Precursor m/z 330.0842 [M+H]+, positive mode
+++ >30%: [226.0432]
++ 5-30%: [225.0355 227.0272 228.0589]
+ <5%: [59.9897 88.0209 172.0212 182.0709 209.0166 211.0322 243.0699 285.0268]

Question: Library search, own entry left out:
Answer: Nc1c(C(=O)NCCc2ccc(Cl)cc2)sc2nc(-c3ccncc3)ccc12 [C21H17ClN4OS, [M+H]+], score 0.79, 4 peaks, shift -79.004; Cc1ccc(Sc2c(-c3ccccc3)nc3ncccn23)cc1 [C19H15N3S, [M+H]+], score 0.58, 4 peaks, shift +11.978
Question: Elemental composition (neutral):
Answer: C15H15N5S2
Question: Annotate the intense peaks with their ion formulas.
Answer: 228.0589 C12H10N3S+; 226.0432 C12H8N3S+; 225.0355 C12H7N3S+
Question: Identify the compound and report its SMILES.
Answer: N(NC(=S)NCC)c1ncnc2scc(-c3ccccc3)c12
Question: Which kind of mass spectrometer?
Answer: Orbitrap ID-X
Question: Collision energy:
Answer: NCE 60
